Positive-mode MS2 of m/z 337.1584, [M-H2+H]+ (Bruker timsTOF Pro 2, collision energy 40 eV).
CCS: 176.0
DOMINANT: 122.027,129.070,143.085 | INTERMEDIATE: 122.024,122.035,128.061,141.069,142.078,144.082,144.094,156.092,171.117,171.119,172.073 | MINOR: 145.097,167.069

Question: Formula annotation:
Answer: C17H26N2O3S
Question: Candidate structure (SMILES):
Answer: C(NC(=O)CN(C)S(C)(=O)=O)C1CC(C(C)C)c2ccccc21
Question: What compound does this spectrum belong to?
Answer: 2-(N-methylmethanesulfonamido)-N-{[(1R,3S)-3-(propan-2-yl)-2,3-dihydro-1H-inden-1-yl]methyl}acetamide
